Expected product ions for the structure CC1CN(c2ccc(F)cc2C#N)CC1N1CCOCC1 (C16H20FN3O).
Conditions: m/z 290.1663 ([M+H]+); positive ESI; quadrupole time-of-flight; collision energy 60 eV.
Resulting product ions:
strong (>30%): 120.025 147.036 148.032 185.064
medium (5-30%): 95.030 100.019 122.041 134.042 135.049 149.052 161.057 187.067
Ion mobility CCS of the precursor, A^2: 162.2
